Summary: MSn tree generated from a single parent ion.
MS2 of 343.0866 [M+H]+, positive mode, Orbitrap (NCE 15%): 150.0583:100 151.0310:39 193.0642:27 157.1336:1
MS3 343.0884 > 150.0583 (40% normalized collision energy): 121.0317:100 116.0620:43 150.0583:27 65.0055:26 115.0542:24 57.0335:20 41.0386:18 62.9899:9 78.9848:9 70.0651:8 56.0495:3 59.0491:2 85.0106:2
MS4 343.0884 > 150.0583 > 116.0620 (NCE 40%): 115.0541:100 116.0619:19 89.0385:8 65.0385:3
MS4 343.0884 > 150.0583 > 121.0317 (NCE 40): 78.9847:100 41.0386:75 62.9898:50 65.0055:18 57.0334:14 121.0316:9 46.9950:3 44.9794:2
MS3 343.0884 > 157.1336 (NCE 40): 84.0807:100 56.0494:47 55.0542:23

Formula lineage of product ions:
C15H20ClN2O3S+ -(C10H8ClNO)-> C5H12NO2S+ -(CH3N)-> C4H9O2S+
C15H20ClN2O3S+ -(C7H3ClO2S)-> C8H17N2O+
Provide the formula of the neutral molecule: C15H19ClN2O3S
Inferred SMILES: O=C(NC1CCc2c(Cl)cccc21)N1CCCS(=O)(=O)CC1
